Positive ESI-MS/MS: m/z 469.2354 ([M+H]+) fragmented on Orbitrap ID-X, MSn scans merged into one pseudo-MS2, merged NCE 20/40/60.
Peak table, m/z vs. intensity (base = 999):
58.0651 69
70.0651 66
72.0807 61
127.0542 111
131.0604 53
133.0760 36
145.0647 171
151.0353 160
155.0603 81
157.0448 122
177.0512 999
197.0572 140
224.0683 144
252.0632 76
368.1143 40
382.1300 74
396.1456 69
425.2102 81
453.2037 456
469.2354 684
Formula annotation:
C27H28N6O2
Structure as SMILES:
COc1ccc(-c2nc3ccc(-c4nc5ccc(N6CCN(C)CC6)cc5[nH]4)cc3[nH]2)cc1OC
